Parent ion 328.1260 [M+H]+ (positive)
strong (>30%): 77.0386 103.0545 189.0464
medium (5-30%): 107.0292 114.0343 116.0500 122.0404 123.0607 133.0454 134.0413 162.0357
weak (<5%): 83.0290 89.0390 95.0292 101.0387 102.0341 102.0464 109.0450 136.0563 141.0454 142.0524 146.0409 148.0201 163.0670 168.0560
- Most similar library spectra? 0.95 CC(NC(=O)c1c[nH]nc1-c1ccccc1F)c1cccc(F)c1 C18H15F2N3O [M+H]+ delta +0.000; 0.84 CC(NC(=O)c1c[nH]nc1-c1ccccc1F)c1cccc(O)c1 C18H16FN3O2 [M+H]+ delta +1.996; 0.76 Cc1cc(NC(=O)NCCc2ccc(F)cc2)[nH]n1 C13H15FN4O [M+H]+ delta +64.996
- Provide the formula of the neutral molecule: C18H15F2N3O
- Parent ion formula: C18H16F2N3O+
- Fragment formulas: 189.0464 C10H6FN2O+, 123.0607 C8H8F+, 116.0500 C8H6N+, 103.0545 C8H7+, 77.0386 C6H5+
- Identify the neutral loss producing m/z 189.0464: C8H10FN
- Degrees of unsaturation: 12
- SMILES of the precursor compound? O=C(NC(CF)c1ccccc1)c1c[nH]nc1-c1ccccc1F
- Which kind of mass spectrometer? Bruker timsTOF Pro 2
- Which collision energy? 60 eV
- Collision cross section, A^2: 167.0
